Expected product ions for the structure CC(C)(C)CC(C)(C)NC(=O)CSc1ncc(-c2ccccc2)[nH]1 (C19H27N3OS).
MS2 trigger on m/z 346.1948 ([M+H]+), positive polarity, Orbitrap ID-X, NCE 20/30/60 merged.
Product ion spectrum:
57.0696	18 [C4H9+]
81.0332	3 [C5H5O+]
117.0569	30
141.0695	17
148.0213	4
175.0323	86 [C9H7N2S+]
175.0751	4
176.0401	5 [C9H8N2S+]
189.0479	20 [C10H9N2S+]
217.0429	65 [C11H9N2OS+]
234.0694	100 [C11H12N3OS+]
346.1939	52 [C19H28N3OS+]
